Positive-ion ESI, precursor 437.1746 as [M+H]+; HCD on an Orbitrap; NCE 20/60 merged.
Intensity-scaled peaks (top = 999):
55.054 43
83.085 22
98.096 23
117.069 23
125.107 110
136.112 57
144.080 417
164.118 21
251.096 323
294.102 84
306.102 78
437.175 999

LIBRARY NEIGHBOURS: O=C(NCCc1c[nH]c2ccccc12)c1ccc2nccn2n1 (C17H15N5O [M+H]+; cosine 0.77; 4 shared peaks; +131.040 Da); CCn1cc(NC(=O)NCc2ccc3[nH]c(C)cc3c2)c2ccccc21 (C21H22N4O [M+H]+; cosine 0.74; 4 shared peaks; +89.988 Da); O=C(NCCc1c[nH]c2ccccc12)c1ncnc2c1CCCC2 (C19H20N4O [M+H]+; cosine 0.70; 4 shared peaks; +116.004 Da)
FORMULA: C22H24N6O2S
SMILES: CC1CCCN(c2nn3c(C(=O)NCCc4c[nH]c5ccccc45)cc(=O)nc3s2)C1
